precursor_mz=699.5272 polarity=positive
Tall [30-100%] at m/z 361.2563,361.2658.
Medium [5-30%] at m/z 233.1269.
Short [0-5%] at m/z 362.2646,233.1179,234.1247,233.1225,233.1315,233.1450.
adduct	[2M+Na]+
neutral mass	338.2682
formula	C18H34N4O2
smiles	C(=O)(NCCNC(=O)CC1CCCCC1)NC1CCC(N(C)C)C1
instrument	Bruker timsTOF Pro 2
collision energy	40 eV
ccs	280.1
